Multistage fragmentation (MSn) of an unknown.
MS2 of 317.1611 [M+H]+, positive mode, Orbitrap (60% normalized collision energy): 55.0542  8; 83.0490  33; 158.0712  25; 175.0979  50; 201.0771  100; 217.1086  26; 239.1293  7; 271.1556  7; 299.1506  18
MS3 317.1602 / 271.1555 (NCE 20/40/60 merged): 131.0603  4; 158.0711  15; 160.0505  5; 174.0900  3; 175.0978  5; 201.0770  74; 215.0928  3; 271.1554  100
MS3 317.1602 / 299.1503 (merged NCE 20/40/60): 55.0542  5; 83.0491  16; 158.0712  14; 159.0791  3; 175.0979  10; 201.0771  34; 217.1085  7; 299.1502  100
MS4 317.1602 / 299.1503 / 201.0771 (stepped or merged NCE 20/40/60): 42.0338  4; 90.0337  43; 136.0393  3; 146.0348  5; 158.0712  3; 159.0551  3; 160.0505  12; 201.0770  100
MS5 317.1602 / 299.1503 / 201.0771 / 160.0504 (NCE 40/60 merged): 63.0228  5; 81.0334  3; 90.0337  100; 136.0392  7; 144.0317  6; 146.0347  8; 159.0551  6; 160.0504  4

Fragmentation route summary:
C16H21N4O3+, minus CH2O2 gives C15H19N4O+
C16H21N4O3+, minus H2O gives C16H19N4O2+, minus C6H10O gives C10H9N4O+, minus C2H3N gives C8H6N3O+
From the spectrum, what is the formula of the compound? C16H20N4O3. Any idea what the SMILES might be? Cn1cnnc1-c1cccc(NC(=O)CC(C)(C)CC(=O)O)c1.
